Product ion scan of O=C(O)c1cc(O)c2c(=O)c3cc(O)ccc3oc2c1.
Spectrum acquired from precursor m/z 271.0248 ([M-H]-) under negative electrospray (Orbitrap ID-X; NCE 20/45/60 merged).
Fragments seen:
65.0029	41
69.0342	61
79.0186	26
91.0186	233
97.0292	42
107.0136	44
125.0241	64
135.0086	92
143.0499	129
154.0420	30
155.0501	73
171.0449	189
182.0368	84	C12H6O2-
183.0447	164	C12H7O2-
198.0315	34	C12H6O3-
199.0395	156	C12H7O3-
226.0262	65	C13H6O4-
227.0341	999	C13H7O4-
271.0233	874	C14H7O6-
